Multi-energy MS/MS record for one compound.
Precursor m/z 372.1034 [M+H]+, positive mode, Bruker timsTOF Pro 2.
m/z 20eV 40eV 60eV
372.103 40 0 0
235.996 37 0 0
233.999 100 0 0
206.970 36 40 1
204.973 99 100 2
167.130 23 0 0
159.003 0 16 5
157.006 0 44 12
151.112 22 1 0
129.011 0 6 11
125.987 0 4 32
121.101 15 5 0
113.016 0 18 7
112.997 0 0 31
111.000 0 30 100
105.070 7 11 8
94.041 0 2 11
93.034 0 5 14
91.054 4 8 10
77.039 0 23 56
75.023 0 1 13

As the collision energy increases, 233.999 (C8H9ClNO3S+) gives way to 111.000 (C6H4Cl+) as the dominant ion.
FRAGMENTS	233.999 C8H9ClNO3S+, 204.973 C7H6ClO3S+, 167.130 C10H17NO+, 151.112 C10H15O+, 129.011 C6H6ClO+, 121.101 C9H13+, 113.016 C6H6Cl+, 111.000 C6H4Cl+
FORMULA	C17H22ClNO4S
SMILES	COc1cc(Cl)ccc1S(=O)(=O)N1CC2(CCOCC2)C1C1CC1
NAME	2-(4-chloro-2-methoxybenzenesulfonyl)-1-cyclopropyl-7-oxa-2-azaspiro[3.5]nonane
